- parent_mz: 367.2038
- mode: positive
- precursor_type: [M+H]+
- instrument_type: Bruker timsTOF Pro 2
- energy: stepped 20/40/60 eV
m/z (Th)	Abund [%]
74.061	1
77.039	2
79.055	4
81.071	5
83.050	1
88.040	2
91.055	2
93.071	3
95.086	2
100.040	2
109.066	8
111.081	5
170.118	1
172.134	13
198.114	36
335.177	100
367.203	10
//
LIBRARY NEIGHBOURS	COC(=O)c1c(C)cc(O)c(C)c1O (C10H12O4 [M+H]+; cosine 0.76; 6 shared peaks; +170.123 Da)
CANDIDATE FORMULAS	C18H32ClFO4 (-2.2 ppm), C19H27FN2O4 (+2.8 ppm), C14H27F5N2O3 (+6.4 ppm); 49 CHNOPSFCl formulas within 10 ppm
FORMULA	C19H27FN2O4
NEUTRAL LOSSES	CH4O (methanol) to 335.177
SMILES	COC(CNC(=O)N1CCOCC2(CCOCC2)C1)c1ccc(F)cc1
